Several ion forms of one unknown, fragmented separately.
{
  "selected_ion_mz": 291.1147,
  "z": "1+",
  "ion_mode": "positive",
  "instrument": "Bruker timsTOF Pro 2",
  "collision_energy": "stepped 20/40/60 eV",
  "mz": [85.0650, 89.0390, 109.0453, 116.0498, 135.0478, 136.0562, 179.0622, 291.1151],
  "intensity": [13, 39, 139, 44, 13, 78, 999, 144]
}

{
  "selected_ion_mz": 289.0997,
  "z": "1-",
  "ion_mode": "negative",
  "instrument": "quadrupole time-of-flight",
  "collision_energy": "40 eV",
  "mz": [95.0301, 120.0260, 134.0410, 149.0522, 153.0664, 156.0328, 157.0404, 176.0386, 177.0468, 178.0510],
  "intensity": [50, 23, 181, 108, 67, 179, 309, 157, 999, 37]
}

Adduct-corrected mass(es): 290.1074 from 291.1147 as [M+H]+, 290.1070 from 289.0997 as [M-H]-.
- What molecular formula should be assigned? C15H15FN2O3
- Which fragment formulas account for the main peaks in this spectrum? from the [M+H]+ precursor, 179.0622 C9H8FN2O+, 136.0562 C8H7FN+, 116.0498 C8H6N+, 109.0453 C7H6F+
- Any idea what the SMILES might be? O=C(Nc1nc(-c2ccccc2F)co1)C1CCOCC1
